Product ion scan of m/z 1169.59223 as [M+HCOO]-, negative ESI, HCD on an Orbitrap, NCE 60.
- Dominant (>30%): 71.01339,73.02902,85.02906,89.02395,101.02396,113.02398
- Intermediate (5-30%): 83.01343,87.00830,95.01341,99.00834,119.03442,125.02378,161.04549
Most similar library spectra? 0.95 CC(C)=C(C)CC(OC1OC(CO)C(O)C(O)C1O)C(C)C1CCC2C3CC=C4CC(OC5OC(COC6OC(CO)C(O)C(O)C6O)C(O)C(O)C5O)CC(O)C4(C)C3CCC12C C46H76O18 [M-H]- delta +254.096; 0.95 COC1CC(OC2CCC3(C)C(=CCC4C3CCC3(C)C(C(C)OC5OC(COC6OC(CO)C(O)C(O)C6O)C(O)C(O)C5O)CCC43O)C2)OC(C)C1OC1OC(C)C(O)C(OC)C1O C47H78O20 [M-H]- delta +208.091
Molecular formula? C54H92O24
Give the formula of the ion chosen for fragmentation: C55H93O26-
Which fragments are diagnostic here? 113.02398 = hexuronic-acid or hexose ring fragment
Biosynthetic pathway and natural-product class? Terpenoids; Triterpenoids; Cucurbitane triterpenoids
Proposed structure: CC(CCC(OC1OC(CO)C(O)C(O)C1OC1OC(CO)C(O)C(O)C1O)C(C)(C)O)C1CCC2(C)C3CC=C4C(CCC(OC5OC(COC6OC(CO)C(O)C(O)C6O)C(O)C(O)C5O)C4(C)C)C3(C)C(O)CC12C
Known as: Mogroside IV
Most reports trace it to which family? Cucurbitaceae
